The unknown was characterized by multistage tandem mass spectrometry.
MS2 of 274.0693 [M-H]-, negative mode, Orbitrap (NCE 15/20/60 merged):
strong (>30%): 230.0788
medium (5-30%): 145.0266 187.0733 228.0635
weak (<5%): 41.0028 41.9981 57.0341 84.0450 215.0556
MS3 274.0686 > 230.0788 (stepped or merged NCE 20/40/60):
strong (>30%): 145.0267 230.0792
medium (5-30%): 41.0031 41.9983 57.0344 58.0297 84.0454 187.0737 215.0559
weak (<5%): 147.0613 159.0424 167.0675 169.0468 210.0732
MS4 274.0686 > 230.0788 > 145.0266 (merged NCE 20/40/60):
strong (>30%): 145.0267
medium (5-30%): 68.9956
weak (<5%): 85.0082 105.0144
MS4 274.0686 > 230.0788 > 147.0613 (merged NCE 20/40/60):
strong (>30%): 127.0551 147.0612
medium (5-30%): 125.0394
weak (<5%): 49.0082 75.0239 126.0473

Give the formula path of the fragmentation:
C12H11F3NO3- -(CO2)-> C11H11F3NO- -(C4H7NO)-> C7H4F3-
Proposed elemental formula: C12H12F3NO3
Annotation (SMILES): CC(=O)NC(C)(C(=O)O)c1cccc(C(F)(F)F)c1
Can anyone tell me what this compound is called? 2-acetamido-2-[3-(trifluoromethyl)phenyl]propanoic acid
